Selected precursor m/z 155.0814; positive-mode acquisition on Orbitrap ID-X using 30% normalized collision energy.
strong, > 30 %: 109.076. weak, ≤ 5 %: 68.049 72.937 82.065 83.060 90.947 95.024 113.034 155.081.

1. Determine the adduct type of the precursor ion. [M+H]+
2. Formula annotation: C7H10N2O2
3. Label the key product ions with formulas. 109.076 C6H9N2+
4. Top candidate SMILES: Cc1cnn(C(C)C(=O)O)c1
